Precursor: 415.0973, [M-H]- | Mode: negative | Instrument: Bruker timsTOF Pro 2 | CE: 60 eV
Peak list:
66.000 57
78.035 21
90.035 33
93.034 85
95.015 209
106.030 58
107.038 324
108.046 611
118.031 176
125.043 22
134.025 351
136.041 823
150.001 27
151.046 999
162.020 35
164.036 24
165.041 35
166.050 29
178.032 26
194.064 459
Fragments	151.046 C8H9NS-; 136.041 C7H6NO2-; 108.046 C6H6NO-
Formula	C20H20N2O6S
Rdbe	12
Groups	ester; amide; benzene ring; thiophene
Smiles	CC(=O)Nc1sc2c(c1C(=O)OCC(=O)Nc1ccc3c(c1)OCO3)CCCC2
